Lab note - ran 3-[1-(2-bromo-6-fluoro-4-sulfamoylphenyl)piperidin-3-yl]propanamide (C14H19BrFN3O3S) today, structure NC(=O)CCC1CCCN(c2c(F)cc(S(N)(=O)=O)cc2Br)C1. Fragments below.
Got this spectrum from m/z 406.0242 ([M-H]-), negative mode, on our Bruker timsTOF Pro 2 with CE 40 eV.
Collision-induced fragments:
| mass/charge | norm. int. | Annotation |
| ---: | ---: | ---: |
| 77.966 | 21 | NO2S- |
| 78.919 | 66 | Br- |
| 174.004 | 2 | C6H5FNO2S- |
| 185.990 | 2 |  |
| 189.012 | 5 |  |
| 191.098 | 5 |  |
| 201.015 | 26 | C7H6FN2O2S- |
| 262.134 | 2 |  |
| 267.062 | 14 | C12H12FN2O2S- |
| 283.094 | 15 | C13H16FN2O2S- |
| 306.095 | 2 | C14H16N3O3S- |
| 309.069 | 3 |  |
| 326.099 | 36 | C14H17FN3O3S- |
| 343.042 | 3 |  |
| 406.026 | 100 | C14H18BrFN3O3S- |
CCS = 177.7
